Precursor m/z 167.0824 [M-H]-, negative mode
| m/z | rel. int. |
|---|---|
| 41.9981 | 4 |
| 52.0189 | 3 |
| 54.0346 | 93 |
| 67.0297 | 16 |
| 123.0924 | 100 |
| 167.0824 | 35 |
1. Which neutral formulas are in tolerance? C8H12N2O2 (-1.2 ppm)
2. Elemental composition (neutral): C8H12N2O2
3. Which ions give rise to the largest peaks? 123.0924 C7H11N2-, 67.0297 C3H3N2-
4. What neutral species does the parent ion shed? CO2 (carbon dioxide) to 123.0924
5. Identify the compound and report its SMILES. OC(=O)c1cc(C(C)C)nn1C
6. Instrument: Orbitrap ID-X, MSn scans merged into one pseudo-MS2
7. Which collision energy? NCE 15/20/40/60 merged
